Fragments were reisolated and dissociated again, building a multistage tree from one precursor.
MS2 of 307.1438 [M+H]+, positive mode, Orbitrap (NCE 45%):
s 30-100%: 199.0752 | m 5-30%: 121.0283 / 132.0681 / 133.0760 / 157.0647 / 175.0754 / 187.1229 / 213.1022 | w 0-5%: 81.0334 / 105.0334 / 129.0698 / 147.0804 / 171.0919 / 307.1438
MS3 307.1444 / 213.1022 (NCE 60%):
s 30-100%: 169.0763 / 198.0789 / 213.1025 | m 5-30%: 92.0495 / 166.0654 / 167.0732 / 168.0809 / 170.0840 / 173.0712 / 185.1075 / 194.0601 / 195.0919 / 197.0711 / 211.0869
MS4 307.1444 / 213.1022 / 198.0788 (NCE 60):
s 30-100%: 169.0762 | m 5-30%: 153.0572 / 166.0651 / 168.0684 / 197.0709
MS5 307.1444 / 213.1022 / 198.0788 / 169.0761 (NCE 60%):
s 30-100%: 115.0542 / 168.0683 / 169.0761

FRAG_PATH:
C19H19N2O2+, minus C6H6O gives C13H13N2O+, minus CH3 gives C12H10N2O+, minus CHO gives C11H9N2+
formula	C19H18N2O2
smiles	c12ccccc1OC1CCCC(Nc3ccccc3N)=C1C2=O
